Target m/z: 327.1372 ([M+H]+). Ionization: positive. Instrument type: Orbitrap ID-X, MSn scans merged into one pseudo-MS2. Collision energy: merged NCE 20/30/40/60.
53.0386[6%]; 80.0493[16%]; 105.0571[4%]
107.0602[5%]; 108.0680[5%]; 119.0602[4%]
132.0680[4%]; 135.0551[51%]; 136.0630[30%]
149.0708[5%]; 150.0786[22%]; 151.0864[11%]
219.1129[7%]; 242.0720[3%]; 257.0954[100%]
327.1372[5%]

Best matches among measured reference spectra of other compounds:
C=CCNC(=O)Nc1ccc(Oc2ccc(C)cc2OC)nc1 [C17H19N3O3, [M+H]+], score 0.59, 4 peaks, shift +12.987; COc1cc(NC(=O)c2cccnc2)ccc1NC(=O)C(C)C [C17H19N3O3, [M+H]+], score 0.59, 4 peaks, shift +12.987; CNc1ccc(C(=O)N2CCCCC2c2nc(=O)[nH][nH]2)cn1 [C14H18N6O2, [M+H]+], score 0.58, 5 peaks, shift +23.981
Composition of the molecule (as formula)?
C15H22N2O4S
Peak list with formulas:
257.0954 C11H17N2O3S+, 150.0786 C8H10N2O+, 136.0630 C7H8N2O+, 135.0551 C7H7N2O+, 80.0493 C5H6N+
Annotation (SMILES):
CC(C)S(=O)(=O)Nc1ccc2c(c1)OCC(C)(C)C(=O)N2C
